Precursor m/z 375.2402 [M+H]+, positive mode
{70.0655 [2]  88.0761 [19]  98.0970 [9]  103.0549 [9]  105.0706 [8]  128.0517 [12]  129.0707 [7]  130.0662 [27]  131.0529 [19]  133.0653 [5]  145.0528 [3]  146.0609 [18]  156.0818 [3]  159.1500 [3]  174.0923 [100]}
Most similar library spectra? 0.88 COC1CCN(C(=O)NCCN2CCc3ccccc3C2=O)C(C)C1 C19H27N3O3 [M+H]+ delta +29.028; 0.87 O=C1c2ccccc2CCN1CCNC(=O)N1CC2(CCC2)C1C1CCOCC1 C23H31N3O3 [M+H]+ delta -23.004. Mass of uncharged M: 374.2318. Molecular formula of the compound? C20H30N4O3. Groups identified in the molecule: lactam; alcohol; tertiary amine; urea; benzene ring; piperazine. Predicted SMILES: CC1(C)CN(C(=O)NCCN2CCc3ccccc3C2=O)CCN1CCO. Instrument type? Bruker timsTOF Pro 2. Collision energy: 60 eV. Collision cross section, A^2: 182.3.
